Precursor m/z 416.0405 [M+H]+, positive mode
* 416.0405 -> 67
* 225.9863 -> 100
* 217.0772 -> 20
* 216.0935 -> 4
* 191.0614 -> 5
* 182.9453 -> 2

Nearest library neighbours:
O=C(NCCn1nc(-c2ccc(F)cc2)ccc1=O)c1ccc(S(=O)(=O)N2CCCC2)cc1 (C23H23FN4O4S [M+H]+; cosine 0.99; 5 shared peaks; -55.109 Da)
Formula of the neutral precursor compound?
C19H15BrFN3O2
Peak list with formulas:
225.9863 C9H9BrNO+; 217.0772 C12H10FN2O+; 191.0614 C10H8FN2O+
Which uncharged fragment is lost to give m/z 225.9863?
C10H7FN2O
SMILES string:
O=C(NCCn1nc(-c2ccc(F)cc2)ccc1=O)c1cccc(Br)c1
Which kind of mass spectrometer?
Orbitrap ID-X
Which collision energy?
15% (normalized)
